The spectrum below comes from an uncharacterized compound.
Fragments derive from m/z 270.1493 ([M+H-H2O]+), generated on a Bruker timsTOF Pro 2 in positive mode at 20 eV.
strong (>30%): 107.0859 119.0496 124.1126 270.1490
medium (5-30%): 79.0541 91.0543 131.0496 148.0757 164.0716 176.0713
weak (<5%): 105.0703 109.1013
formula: C17H21NO3
smiles: O=C(NCC1(C2(O)CCC2)CC1)C1COc2ccccc21
